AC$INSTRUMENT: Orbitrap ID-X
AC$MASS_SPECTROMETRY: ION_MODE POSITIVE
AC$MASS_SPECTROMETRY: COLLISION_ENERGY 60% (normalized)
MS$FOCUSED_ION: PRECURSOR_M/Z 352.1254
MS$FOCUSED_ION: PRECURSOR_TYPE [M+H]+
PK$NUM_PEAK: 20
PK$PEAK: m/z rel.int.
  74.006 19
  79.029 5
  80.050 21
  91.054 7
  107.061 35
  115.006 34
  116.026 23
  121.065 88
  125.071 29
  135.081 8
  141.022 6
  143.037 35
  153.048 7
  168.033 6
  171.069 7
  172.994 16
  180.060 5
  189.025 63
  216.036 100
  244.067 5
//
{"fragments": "244.067 C10H15ClN3S+, 216.036 C8H11ClN3S+, 180.060 C8H10N3S+, 172.994 C6H6ClN2S+, 121.065 C8H9O+, 91.054 C7H7+", "diagnostic_ions": "121.065 = methoxybenzyl, 91.054 = benzyl/tropylium", "formula": "C17H22ClN3OS", "rdbe": "8", "groups": "methoxy; aniline nitrogen; thioether; benzene ring; pyrimidine; aryl chloride", "smiles": "n1c(SC)nc(N(CC)CC)c(Cc2ccc(OC)cc2)c1Cl"}
